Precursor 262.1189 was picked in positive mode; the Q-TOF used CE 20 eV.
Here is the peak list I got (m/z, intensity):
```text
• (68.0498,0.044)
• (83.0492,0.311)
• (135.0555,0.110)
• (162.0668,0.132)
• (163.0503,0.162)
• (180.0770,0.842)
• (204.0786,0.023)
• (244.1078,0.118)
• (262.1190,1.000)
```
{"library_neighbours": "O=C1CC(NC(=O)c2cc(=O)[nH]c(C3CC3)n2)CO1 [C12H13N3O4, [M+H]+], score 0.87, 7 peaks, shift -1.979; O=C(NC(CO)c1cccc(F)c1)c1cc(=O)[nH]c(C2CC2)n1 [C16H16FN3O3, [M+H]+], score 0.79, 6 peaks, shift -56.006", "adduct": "[M+H]+", "neutral_mass": "261.1113", "candidate_formulas": "C13H15N3O3 (+1.1 ppm), C8H18F3N3OS (-2.5 ppm), C7H16N7O2P (+5.0 ppm); 15 CHNOPSFCl formulas within 10 ppm", "formula": "C13H15N3O3", "smiles": "C=C1COCC1NC(=O)c1cc(=O)[nH]c(C2CC2)n1", "name": "2-cyclopropyl-N-(4-methylideneoxolan-3-yl)-6-oxo-1,6-dihydropyrimidine-4-carboxamide"}
